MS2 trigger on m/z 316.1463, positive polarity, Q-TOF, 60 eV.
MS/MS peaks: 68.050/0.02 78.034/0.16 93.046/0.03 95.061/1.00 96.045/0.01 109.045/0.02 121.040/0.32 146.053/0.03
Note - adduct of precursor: [M+H]+
Enter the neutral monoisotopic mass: 315.1383
Parent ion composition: C17H19FN3O2+
m/z 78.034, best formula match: C5H4N+
From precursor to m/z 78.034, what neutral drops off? C12H15FN2O2
Best-fit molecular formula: C17H18FN3O2
What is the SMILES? O=C(NCC1CCOC1c1ccc(F)cc1)Nc1ccncc1
